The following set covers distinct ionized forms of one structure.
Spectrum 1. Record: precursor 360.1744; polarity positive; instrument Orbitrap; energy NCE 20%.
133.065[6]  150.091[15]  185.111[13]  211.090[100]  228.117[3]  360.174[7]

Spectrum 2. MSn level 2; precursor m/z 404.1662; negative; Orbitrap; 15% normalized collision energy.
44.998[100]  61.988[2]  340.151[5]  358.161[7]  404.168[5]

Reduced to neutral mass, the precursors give 359.1671 from 360.1744 as [M+H]+, 359.1680 from 404.1662 as [M+HCOO]-.
Formula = C19H25N3O2S
Fragments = from the [M+H]+ precursor, 228.117 C10H18N3OS+, 211.090 C10H15N2OS+, 185.111 C9H17N2S+, 150.091 C9H12NO+, 133.065 C9H9O+
Smiles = CC(C)(C)c1nc(CCNC(=O)NC2c3ccccc3CC2O)cs1
